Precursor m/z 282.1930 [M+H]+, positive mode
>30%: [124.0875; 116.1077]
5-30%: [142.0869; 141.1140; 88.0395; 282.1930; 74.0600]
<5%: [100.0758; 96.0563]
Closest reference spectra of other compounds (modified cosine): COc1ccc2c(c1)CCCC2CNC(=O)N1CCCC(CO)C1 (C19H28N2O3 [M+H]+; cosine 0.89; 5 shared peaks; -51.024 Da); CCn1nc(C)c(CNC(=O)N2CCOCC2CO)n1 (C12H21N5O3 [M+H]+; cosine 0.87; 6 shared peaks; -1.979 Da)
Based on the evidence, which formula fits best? C13H23N5O2
Ion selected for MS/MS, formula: C13H24N5O2+
Major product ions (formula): 142.0869 C7H12NO2+, 141.1140 C6H13N4+, 124.0875 C6H10N3+, 116.1077 C6H14NO+, 88.0395 C3H6NO2+
Can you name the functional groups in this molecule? alcohol; urea
Structure, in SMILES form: CCn1nc(C)c(CNC(=O)N(CCO)C2CCC2)n1
MS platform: Bruker timsTOF Pro 2
Energy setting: 20 eV
Collision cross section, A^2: 167.8
